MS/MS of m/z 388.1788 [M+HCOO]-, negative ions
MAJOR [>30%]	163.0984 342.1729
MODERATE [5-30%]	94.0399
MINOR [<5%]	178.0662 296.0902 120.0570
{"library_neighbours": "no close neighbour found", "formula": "C18H22FN5O", "fragments": "342.1729 C18H21FN5O-, 163.0984 C8H11N4-, 94.0399 C4H4N3-", "neutral_losses": "CH2O2 (formic acid from the adduct) to 342.1729", "groups": "urea; benzene ring; piperazine; aryl fluoride", "smiles": "Cc1ccc(C(C)NC(=O)N2CCN(c3cccnn3)CC2)cc1F", "instrument": "Bruker timsTOF Pro 2", "collision_energy": "20/40/60 eV combined", "ccs": "210.6"}
